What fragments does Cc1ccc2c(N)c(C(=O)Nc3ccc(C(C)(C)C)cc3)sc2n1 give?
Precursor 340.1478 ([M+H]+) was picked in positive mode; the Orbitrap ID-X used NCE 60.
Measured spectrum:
LARGE [above 30% of base peak] | 163.0325,191.0274
MEDIUM [5-30%] | 119.0603
SMALL [below 5%] | 136.0216,161.0169,209.0383
